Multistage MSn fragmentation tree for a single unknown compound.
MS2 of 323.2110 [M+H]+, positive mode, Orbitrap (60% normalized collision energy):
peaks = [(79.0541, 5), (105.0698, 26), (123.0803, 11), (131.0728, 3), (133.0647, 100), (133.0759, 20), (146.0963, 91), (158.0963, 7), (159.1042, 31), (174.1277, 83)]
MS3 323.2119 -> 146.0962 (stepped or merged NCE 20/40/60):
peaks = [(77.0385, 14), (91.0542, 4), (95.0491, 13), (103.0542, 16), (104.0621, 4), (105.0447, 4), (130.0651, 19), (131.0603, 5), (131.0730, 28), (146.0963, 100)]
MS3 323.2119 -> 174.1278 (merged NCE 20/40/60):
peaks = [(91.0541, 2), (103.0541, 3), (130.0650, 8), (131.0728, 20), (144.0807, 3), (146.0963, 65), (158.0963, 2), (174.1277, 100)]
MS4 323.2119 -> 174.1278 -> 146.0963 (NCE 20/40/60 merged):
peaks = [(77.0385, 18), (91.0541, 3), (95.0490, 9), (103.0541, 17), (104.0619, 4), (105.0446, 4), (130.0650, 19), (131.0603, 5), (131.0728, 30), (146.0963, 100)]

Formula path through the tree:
C21H27N2O+ -(C11H15NO)-> C10H12N+
C21H27N2O+ -(C9H11NO)-> C12H16N+ -(C2H4)-> C10H12N+
1. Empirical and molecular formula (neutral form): C21H26N2O
2. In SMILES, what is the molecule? Cc1ccc(C(=O)NCCc2ccc3c(c2)CCCN3C)cc1C
